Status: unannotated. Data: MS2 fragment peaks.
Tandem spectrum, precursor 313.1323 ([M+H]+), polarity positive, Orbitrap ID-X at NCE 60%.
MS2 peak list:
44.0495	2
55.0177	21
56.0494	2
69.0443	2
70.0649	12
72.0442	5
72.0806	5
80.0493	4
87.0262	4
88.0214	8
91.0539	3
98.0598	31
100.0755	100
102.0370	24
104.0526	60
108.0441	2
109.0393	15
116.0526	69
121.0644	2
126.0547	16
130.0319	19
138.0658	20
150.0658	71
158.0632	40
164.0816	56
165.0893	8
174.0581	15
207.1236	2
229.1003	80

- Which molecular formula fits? C13H20N4O3S
- Candidate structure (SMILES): Cc1nnc(CN2CCOC(C(=O)N3CCSCC3)C2)o1
